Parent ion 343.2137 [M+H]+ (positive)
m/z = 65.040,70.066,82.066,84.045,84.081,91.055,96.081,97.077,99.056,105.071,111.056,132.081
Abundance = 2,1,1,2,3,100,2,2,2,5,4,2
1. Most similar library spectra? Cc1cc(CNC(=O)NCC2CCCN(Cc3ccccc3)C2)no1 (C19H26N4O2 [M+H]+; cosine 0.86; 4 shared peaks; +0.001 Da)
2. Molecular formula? C19H26N4O2
3. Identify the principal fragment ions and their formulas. 111.056 C5H7N2O+, 105.071 C8H9+, 91.055 C7H7+
4. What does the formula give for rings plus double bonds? 9
5. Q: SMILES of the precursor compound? Cc1cc(NC(=O)CN2CCC(C)N(Cc3ccccc3)CC2)no1
6. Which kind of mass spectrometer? Bruker timsTOF Pro 2
7. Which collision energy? 60 eV
8. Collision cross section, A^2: 184.1
